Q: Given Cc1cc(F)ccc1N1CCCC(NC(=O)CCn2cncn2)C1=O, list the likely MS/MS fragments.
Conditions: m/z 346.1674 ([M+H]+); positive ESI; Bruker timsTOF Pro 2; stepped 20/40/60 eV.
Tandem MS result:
	346.1681:81 <C17H21FN5O2+>
	328.1575:9 <C17H19FN5O+>
	277.1355:61 <C15H18FN2O2+>
	259.1248:22 <C15H16FN2O+>
	223.1248:20 <C12H16FN2O+>
	206.0993:16 <C12H13FNO+>
	205.1144:9 <C12H14FN2+>
	178.1031:63 <C11H13FN+>
	138.0719:35 <C8H9FN+>
	136.0562:11 <C8H7FN+>
	124.0513:100
	70.0409:9 <C2H4N3+>
Collision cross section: 174.5
